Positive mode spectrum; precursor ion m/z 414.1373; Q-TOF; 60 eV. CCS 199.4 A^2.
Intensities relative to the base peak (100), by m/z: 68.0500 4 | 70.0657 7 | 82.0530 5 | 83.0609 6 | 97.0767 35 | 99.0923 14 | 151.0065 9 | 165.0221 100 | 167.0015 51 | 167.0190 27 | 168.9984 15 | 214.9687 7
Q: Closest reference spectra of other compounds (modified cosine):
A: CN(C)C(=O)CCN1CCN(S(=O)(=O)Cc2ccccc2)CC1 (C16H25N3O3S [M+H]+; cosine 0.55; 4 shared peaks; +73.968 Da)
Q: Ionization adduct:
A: [M+H]+
Q: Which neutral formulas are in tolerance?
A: C15H26ClF5NO2P (-2.3 ppm), C17H24ClN5O3S (+2.9 ppm), C24H25Cl2NO (-3.1 ppm), C13H20N9O5P (-6.0 ppm); 168 CHNOPSFCl formulas within 10 ppm
Q: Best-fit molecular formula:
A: C17H24ClN5O3S
Q: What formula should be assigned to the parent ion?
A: C17H25ClN5O3S+
Q: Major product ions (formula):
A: 214.9687 C7H4ClN2O2S+; 99.0923 C5H11N2+; 97.0767 C5H9N2+; 83.0609 C4H7N2+; 70.0657 C4H8N+
Q: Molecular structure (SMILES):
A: CCN(CC)C(=O)CN1CCN(S(=O)(=O)c2c[nH]c3nccc(Cl)c23)CC1
